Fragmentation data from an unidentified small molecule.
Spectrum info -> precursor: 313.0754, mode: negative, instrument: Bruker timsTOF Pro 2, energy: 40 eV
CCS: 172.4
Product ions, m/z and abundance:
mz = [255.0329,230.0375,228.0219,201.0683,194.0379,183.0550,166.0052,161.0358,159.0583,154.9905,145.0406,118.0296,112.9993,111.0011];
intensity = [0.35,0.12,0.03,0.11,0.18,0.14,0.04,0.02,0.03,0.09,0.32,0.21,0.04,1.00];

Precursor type [M-H]-; M(neutral) = 313.0754 + 1.0073 = 314.0827 Da.
62 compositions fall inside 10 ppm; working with C17H15ClN2O2 (+1.5 ppm; RDBE 11).
My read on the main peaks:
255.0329 C14H8ClN2O-, loss of C3H6O
183.0550 C11H7N2O-, loss of C6H7ClO
145.0406 C8H5N2O-, loss of C9H9ClO
118.0296 C7H4NO-, loss of C10H10ClNO
111.0011 C6H4Cl-, loss of C11H10N2O2
Structural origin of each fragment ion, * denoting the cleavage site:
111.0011 *c1ccc(Cl)cc1
Structure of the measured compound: 4-chloro-N-[2-(cyclopropylcarbamoyl)phenyl]benzamide, C17H15ClN2O2, O=C(Nc1ccccc1C(=O)NC1CC1)c1ccc(Cl)cc1.
